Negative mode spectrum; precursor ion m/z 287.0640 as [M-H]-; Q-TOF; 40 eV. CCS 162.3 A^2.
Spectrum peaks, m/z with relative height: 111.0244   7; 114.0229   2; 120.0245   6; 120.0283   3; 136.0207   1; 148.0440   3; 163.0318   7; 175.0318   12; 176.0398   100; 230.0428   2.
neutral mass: 288.0710
precursor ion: C15H9F2N2O2-
fragments: 175.0318 C9H4FN2O-; 163.0318 C8H4FN2O-
formula: C15H10F2N2O2
rdbe: 11
groups: benzene ring, pyrimidine, aryl fluoride
smiles: O=c1[nH]c(COc2ccc(F)cc2)nc2cc(F)ccc12
name: 7-fluoro-2-[(4-fluorophenoxy)methyl]-3,4-dihydroquinazolin-4-one
